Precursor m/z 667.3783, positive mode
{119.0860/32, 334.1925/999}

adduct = [2M+H]+
formula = C21H23N3O
precursor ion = C42H47N6O2+
smiles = C(c1ccc(C)c(C)c1)N(C(=O)Cc1c[nH]c2ncccc12)C1CC1
instrument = Bruker timsTOF Pro 2
collision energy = 20/40/60 eV combined
ccs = 254.6
